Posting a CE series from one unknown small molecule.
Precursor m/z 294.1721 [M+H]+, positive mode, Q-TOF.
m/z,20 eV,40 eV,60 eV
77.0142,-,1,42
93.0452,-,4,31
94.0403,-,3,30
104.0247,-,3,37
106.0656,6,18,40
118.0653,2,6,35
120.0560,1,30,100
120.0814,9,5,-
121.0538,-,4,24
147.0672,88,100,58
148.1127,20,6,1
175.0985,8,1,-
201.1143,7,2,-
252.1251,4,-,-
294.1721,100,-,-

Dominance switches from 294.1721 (C17H20N5+) to 120.0560 (C6H6N3+) across the collision energy range.
formula: C17H19N5
smiles: CCC1CN(c2ccccc2)CCN1c1cnc(C#N)cn1
name: 5-(2-ethyl-4-phenylpiperazin-1-yl)pyrazine-2-carbonitrile
